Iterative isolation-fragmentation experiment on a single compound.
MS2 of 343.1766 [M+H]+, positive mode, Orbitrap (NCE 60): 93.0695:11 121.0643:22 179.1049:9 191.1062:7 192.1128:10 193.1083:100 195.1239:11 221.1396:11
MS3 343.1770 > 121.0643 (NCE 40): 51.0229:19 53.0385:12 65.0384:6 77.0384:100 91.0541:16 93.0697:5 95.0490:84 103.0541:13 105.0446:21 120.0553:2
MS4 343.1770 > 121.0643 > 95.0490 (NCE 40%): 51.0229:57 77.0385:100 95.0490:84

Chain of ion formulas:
C18H23N4O3+ -(C10H14N4O2)-> C8H9O+ -(C2H2)-> C6H7O+
Which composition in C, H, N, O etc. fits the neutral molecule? C18H22N4O3
In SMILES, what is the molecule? CC(Oc1ccccc1)C(=O)NCc1nccc(N2CCOCC2)n1
